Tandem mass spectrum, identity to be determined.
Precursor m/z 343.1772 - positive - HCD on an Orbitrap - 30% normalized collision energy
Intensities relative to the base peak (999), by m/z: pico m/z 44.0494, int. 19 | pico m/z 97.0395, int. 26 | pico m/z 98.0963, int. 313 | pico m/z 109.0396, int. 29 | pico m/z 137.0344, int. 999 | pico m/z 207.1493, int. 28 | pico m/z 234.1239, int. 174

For [M+H]+ the neutral molecule weighs 343.1772 - 1.0073 = 342.1699.
Formula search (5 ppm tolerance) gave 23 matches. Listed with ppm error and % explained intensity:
C15H23FN4O4 -1.2 ppm, 100%
C18H22N4O3 +2.1 ppm, 100%
C16H27N2O4P -2.7 ppm, 100%
C17H27ClN2O3 -3.2 ppm, 100%
Tied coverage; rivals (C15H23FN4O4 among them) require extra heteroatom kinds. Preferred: C18H22N4O3, +2.1 ppm, RDBE 10.
Fragment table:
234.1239 C12H16N3O2+, loss of C6H7NO
137.0344 C6H5N2O2+, loss of C12H18N2O
98.0963 C6H12N+, loss of C12H11N3O3
All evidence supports C18H22N4O3 with the connectivity c1ccnn(CC(=O)N2CCCC(COc3cccc(C)n3)C2)c1=O.
